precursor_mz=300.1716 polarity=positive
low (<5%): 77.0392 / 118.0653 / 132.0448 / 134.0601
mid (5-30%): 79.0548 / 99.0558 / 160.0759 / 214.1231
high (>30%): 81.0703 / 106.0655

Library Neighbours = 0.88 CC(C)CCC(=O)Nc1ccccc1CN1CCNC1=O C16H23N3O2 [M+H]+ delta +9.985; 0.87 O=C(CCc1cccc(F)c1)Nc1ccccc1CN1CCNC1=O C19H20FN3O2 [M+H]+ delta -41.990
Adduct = [M+H]+
Formula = C17H21N3O2
Precursor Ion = C17H22N3O2+
Fragments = 106.0655 C7H8N+; 99.0558 C4H7N2O+; 81.0703 C6H9+
Diagnostic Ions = 77.0392 = phenyl
Smiles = O=C(Nc1ccccc1CN1CCNC1=O)C1CC=CCC1
Instrument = Bruker timsTOF Pro 2
Collision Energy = 40 eV
Ccs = 168.8
